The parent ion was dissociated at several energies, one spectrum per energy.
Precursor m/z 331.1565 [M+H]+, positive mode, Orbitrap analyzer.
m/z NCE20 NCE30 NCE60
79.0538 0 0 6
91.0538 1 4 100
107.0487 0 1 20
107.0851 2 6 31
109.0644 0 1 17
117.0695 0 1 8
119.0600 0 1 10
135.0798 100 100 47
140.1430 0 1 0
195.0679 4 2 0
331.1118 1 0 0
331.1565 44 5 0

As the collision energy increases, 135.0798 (C9H11O+) gives way to 91.0538 (C7H7+) as the dominant ion.
1. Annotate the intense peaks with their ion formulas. 135.0798 C9H11O+, 109.0644 C7H9O+, 107.0851 C8H11+, 107.0487 C7H7O+, 91.0538 C7H7+
2. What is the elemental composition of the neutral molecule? C19H23ClN2O
3. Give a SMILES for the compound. CCOc1ccccc1CN1CCN(c2ccc(Cl)cc2)CC1
